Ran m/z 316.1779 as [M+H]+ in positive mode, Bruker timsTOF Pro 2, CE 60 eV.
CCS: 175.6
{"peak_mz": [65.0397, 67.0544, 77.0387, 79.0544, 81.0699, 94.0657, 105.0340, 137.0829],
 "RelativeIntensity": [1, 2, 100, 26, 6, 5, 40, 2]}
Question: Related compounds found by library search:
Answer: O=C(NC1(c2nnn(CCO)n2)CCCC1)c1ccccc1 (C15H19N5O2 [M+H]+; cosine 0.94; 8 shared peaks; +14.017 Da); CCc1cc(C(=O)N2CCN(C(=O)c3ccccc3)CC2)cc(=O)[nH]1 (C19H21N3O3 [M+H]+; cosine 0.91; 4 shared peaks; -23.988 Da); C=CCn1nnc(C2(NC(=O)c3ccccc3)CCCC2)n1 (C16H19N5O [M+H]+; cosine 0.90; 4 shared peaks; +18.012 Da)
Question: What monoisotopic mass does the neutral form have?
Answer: 315.1695
Question: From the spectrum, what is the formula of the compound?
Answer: C16H21N5O2
Question: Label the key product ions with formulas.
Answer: 105.0340 C7H5O+; 94.0657 C6H8N+; 79.0544 C6H7+; 77.0387 C6H5+
Question: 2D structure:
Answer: COCCn1nnc(C2(NC(=O)c3ccccc3)CCCC2)n1
